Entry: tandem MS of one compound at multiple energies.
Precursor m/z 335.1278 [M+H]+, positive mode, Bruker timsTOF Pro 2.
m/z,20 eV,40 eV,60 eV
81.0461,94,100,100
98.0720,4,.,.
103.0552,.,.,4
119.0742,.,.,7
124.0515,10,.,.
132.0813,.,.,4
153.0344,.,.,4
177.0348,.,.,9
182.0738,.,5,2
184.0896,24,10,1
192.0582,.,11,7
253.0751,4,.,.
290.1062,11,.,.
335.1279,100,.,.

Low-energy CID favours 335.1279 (C16H20ClN4O2+), whereas high-energy CID favours 81.0461 (C4H5N2+).
Question: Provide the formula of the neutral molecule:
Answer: C16H19ClN4O2
Question: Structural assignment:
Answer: O=C(Nc1c(CC)ccc(Cl)c1CC)C(=O)NCc1cc[nH]n1
